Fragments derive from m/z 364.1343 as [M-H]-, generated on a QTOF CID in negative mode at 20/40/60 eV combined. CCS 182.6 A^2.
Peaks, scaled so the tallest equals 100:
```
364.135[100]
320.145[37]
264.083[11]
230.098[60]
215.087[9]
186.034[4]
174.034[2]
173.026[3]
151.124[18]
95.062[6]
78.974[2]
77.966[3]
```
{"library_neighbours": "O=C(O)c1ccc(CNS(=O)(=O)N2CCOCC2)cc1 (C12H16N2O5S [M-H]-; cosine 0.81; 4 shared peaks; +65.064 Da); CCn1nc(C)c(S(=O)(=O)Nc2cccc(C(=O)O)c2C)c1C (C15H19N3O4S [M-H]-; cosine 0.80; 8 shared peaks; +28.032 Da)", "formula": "C17H23N3O4S", "fragments": "320.145 C16H22N3O2S-, 186.034 C6H8N3O2S-, 151.124 C9H15N2-, 95.062 C5H7N2-", "rdbe": "8", "smiles": "c1(C)c(S(=O)(=O)NCc2ccc(C(=O)O)cc2)c(C)nn1CC(C)C"}
